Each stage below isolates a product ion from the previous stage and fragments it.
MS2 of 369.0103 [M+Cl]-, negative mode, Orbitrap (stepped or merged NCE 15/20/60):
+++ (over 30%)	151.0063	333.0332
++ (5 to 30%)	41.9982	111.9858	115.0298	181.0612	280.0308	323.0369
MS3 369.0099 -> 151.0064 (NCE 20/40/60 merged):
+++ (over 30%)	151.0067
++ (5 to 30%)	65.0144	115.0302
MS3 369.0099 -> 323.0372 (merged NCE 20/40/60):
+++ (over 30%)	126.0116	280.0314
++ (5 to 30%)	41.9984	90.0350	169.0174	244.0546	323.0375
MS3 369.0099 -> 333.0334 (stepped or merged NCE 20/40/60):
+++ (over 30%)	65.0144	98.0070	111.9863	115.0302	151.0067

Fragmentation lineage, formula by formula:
C13H11Cl2N6OS- -(NS)-> C13H11Cl2N5O-
C13H11Cl2N6OS- -(ClH)-> C13H10ClN6OS-
{"formula": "C13H11ClN6OS", "smiles": "Cc1ncc(CNC(=O)c2ccc(-n3cnnn3)cc2Cl)s1"}
